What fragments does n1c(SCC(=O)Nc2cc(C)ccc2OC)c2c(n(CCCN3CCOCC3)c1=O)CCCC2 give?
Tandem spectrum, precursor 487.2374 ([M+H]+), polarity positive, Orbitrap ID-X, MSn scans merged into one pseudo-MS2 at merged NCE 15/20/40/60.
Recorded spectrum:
56.0494(0.044) "C3H6N+"|70.0650(0.025) "C4H8N+"|98.0962(0.021) "C6H12N+"|100.0755(0.324) "C5H10NO+"|126.0910(0.337) "C7H12NO+"|128.1067(0.609) "C7H14NO+"|235.0536(0.023) "C11H11N2O2S+"|235.0900(0.023) "C12H15N2OS+"|237.0692(0.032) "C11H13N2O2S+"|263.0848(0.047) "C13H15N2O2S+"|265.1005(0.042) "C13H17N2O2S+"|350.1529(1.000) "C17H24N3O3S+"|487.2365(0.100) "C25H35N4O4S+".
